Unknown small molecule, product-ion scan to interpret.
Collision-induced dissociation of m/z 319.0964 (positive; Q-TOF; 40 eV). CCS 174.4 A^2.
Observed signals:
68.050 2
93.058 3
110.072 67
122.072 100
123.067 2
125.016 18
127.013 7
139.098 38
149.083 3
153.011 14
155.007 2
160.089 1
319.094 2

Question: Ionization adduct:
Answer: [M+H]+
Question: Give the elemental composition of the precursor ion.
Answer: C15H16ClN4O2+
Question: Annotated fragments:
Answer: 139.098 C6H11N4+, 122.072 C6H8N3+, 110.072 C5H8N3+
Question: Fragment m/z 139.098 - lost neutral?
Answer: C9H5ClO2
Question: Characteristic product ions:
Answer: 125.016 = chlorobenzyl
Question: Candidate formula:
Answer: C15H15ClN4O2
Question: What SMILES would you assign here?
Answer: c1(Cl)ccc2c(c1)CC(C(=O)NCc1nnc3n1CCC3)O2
Question: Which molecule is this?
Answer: 5-chloro-N-({5H,6H,7H-pyrrolo[2,1-c][1,2,4]triazol-3-yl}methyl)-2,3-dihydro-1-benzofuran-2-carboxamide
